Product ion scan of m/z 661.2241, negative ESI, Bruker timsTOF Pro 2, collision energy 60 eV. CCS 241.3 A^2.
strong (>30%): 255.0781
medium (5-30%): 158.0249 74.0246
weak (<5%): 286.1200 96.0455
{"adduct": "[2M-H]-", "formula": "C16H17N3O5", "fragments": "255.0781 C14H11N2O3-, 158.0249 C9H4NO2-, 74.0246 C2H4NO2-", "diagnostic_ions": "74.0246 = glycinate", "smiles": "Cc1nc(C)c(C(=O)Nc2ccc(CC(=O)NCC(=O)O)cc2)o1"}
